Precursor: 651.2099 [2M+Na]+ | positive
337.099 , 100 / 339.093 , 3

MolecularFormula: C14H19FN2O3S
Instrument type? Bruker timsTOF Pro 2
Collision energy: stepped 20/40/60 eV
Collision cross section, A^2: 242.5
